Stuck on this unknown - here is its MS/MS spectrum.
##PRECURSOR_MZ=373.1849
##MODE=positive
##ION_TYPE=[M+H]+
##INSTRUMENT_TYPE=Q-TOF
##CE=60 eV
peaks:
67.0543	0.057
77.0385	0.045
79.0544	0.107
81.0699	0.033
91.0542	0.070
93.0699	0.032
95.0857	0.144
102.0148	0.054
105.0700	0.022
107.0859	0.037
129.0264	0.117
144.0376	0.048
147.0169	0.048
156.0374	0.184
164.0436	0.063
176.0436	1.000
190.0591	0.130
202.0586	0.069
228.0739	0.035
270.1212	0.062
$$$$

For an [M+H]+ ion, the uncharged species has mass 373.1849 - 1.0073 = 372.1776 Da.
Considering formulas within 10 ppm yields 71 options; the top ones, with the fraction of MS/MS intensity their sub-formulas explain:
C18H27F2N2O2P -0.5 ppm, 100%
C17H23F3N4O2 +0.8 ppm, 100%
C15H20N10O2 +1.5 ppm, 98%
C15H28N6OS2 +2.7 ppm, 100%
While C17H23F3N4O2 and C15H28N6OS2 explain an equal share of the peaks, the assignment goes to C17H23F3N4O2 (+0.8 ppm, RDBE 7).
Fragment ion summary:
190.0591 C7H7F3N3+, loss of C10H17NO2
176.0436 C6H5F3N3+, loss of C11H19NO2
129.0264 C5H3F2N2+, loss of C12H21FN2O2
95.0857 C7H11+, loss of C10H13F3N4O2
79.0544 C6H7+, loss of C11H17F3N4O2
Fragment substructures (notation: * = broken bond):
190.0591 *CN(C*)c1nccc(C(F)(F)F)n1
Answer: C17H23F3N4O2, c1cnc(N2CC3CCC(NC(=O)CCOC)CC3C2)nc1C(F)(F)F
